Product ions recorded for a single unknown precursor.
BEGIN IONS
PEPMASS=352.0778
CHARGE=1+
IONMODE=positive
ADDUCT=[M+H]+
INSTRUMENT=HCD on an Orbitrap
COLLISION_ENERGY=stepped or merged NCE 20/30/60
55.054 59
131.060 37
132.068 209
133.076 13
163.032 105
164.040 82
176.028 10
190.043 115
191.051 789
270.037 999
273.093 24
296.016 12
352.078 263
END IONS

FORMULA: C15H17N3O3S2
SMILES: C=CCCC(=O)Nc1nc(-c2ccc(NS(C)(=O)=O)cc2)cs1
